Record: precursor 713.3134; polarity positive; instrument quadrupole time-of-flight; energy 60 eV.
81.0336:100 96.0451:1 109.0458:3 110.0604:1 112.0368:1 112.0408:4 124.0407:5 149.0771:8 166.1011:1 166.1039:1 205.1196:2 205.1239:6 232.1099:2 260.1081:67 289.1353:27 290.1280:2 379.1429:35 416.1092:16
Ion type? [2M+H]+. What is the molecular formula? C20H21FN2O3. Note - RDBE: 11. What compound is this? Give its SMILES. O=C1CC(C(=O)N2CCC(c3ccc(F)cc3)C2)CN1Cc1ccco1.
